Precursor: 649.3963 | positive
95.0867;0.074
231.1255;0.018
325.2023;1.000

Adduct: [2M+H]+. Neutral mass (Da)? 324.1950. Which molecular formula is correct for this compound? C19H24N4O. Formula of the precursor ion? C38H49N8O2+. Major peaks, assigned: 325.2023 C19H25N4O+; 95.0867 C7H11+. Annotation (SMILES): O=C(NCc1ccc(Cn2cccn2)cc1)NC(C1CC1)C1CC1. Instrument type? Bruker timsTOF Pro 2. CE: 20 eV. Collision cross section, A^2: 245.1.
